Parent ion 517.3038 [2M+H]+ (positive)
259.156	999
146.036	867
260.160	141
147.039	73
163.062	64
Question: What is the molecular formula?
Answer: C14H18N4O
Question: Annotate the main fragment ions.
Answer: 259.156 C14H19N4O+, 163.062 C7H7N4O+, 146.036 C7H4N3O+
Question: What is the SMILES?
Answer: CC1CCCCC1NC(=O)c1cnn2cccnc12
Question: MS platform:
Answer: Bruker timsTOF Pro 2
Question: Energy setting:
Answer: 20/40/60 eV combined
Question: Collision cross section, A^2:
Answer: 235.3
